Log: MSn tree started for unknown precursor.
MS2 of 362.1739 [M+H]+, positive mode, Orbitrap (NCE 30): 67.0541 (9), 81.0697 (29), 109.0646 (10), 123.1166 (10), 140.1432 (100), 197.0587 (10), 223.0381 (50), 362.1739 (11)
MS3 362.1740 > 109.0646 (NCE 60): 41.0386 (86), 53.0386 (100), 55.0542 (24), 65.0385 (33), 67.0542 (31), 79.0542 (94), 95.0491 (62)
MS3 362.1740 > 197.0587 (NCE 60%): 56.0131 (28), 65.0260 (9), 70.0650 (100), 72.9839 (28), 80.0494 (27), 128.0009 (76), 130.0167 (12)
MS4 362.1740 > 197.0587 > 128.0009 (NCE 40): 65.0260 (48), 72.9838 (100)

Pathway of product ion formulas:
C18H25ClN5O+ -(C11H16ClN5)-> C7H9O+
C18H25ClN5O+ -(C10H15NO)-> C8H10ClN4+
Formula: C18H24ClN5O
Smiles: O=C(NCCc1cnc2c(Cl)cnn2c1)N1CC(C2CCCCC2)C1
